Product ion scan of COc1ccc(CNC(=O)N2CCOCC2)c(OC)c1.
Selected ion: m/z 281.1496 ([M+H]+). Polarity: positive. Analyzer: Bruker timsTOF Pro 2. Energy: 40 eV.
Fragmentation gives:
70.029|19.2
77.039|12.0
91.054|31.2
93.070|3.2
106.041|2.9
114.055|68.8
121.065|100.0
123.081|2.2
151.076|81.8
Ion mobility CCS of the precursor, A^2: 165.7
